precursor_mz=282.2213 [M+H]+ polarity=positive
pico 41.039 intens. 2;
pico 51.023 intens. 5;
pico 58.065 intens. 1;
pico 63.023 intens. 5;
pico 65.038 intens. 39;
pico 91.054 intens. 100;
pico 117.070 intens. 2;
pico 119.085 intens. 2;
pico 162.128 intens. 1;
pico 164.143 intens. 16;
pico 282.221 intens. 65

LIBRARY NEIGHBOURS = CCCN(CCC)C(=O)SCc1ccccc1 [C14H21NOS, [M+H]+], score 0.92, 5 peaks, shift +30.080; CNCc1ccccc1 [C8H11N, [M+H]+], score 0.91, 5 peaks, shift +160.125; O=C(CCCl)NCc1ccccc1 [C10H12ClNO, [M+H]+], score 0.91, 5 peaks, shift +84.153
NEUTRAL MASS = 281.2143
FORMULA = C20H27N
FRAGMENTS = 164.143 C11H18N+, 91.054 C7H7+, 65.038 C5H5+, 51.023 C4H3+
DIAGNOSTIC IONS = 91.054 = benzyl/tropylium
CLASS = Benzenoids > Benzene and substituted derivatives > Phenylpropylamines
NAME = Alverine
SMILES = CCN(CCCc1ccccc1)CCCc1ccccc1
INSTRUMENT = Orbitrap ID-X, MSn scans merged into one pseudo-MS2
COLLISION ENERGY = stepped or merged NCE 20/40/45/60
